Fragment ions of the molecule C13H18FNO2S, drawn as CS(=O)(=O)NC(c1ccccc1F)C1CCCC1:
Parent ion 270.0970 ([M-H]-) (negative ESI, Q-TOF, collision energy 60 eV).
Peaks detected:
63.963	21	O2S-
75.024	100	C6H3-
78.986	35	CH3O2S-
95.031	18	C6H4F-
CCS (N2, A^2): 160.6
